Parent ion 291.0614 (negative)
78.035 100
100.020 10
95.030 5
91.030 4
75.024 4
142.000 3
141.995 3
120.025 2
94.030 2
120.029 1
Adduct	[M-H]-
Candidate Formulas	C12H7F3N6 (+0.8 ppm), C14H13FN2O2S (+1.7 ppm), C9H8F4N6O (-3.1 ppm), C11H17O7P (-8.6 ppm), C7H18FN2O5PS (+9.8 ppm); 56 CHNOPSFCl formulas within 10 ppm
Formula	C14H13FN2O2S
Fragments	100.020 C7H2N-, 95.030 C6H4F-, 78.035 C5H4N-
Groups	sulfonamide; benzene ring; pyridine; aryl fluoride
Smiles	O=S(=O)(NC1(c2cccc(F)c2)CC1)c1cccnc1
Instrument	Bruker timsTOF Pro 2
Collision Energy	60 eV
Ccs	159.7
